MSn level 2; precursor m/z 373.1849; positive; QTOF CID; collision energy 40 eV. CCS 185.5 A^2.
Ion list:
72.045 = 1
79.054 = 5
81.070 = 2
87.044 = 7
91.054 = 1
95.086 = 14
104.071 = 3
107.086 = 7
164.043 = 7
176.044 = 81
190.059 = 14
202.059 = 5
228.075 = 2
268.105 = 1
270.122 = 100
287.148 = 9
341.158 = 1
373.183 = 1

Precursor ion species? [M+H]+. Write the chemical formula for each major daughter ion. 287.148 C13H18F3N4+; 270.122 C13H15F3N3+; 190.059 C7H7F3N3+; 176.044 C6H5F3N3+; 95.086 C7H11+. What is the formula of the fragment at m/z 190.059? C7H7F3N3+. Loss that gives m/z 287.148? C4H6O2. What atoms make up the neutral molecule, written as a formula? C17H23F3N4O2. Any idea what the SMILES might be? C12CC(NC(=O)CCOC)CCC1CN(c1nccc(C(F)(F)F)n1)C2.
